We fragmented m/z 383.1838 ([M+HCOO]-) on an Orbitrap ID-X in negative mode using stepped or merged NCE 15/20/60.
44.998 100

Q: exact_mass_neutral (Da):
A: 338.1855
Q: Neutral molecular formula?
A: C18H22N6O
Q: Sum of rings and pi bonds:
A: 11
Q: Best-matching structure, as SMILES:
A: OC1CC(Cn2cccn2)CC1NCc1ccc(-n2ccnn2)cc1
